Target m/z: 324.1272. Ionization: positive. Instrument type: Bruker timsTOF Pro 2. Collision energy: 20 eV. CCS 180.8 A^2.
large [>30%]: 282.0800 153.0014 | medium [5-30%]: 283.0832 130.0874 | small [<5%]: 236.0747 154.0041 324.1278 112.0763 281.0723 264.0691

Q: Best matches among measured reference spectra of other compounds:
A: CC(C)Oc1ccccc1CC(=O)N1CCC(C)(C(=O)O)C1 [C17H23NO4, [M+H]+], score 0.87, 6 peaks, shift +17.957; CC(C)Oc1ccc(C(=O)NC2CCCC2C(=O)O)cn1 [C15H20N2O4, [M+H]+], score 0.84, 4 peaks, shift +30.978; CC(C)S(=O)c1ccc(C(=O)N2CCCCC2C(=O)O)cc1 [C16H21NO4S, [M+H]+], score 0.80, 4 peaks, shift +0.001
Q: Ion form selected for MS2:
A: [M+H]+
Q: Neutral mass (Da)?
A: 323.1191
Q: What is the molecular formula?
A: C16H21NO4S
Q: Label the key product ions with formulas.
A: 282.0800 C13H16NO4S+, 153.0014 C7H5O2S+, 130.0874 C6H12NO2+
Q: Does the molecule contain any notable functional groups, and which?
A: carboxylic acid, amide, benzene ring, pyrrolidine
Q: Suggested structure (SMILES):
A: CC(C)S(=O)c1ccc(C(=O)N2CCC(C)(C(=O)O)C2)cc1
